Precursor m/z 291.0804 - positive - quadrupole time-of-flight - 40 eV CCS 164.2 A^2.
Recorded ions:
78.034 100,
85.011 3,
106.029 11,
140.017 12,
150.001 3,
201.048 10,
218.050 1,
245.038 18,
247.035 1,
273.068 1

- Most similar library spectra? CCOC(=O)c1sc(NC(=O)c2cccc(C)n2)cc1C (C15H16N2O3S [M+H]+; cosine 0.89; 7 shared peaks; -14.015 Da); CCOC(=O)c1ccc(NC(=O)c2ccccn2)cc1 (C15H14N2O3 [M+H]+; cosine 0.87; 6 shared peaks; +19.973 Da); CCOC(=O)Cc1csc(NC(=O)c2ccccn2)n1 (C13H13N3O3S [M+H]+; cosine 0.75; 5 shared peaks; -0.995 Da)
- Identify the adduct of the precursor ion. [M+H]+
- Deduce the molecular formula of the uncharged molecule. C14H14N2O3S
- Which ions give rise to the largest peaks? 245.038 C12H9N2O2S+, 201.048 C11H9N2S+, 140.017 C6H6NOS+, 106.029 C6H4NO+, 78.034 C5H4N+
- Proposed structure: CCOC(=O)c1sc(NC(=O)c2ccccn2)cc1C
